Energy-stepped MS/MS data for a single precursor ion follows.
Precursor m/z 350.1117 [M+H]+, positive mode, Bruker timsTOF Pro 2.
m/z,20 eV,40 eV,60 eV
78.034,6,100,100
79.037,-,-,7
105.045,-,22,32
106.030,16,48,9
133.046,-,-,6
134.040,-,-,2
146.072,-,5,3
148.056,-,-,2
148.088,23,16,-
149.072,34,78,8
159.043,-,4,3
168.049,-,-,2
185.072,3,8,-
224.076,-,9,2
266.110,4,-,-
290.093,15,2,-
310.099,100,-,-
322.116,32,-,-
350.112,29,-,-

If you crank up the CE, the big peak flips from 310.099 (C17H13FN3O2+) to 78.034 (C5H4N+).
Fragments	322.116 C16H15F3N3O+; 310.099 C17H13FN3O2+; 290.093 C17H12N3O2+; 78.034 C5H4N+
Formula	C17H14F3N3O2
Smiles	O=C1NCCN(C(=O)c2ccccn2)C1c1ccccc1C(F)(F)F
